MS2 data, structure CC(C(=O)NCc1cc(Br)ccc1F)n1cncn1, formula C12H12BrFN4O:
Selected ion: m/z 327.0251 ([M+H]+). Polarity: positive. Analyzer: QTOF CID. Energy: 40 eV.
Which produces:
big peaks [30-100%]:
186.956
mid-size peaks [5-30%]:
70.040 / 122.052 / 200.972 / 229.998 / 231.997
small peaks [0-5%]:
108.037
Ion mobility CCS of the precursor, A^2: 170.6
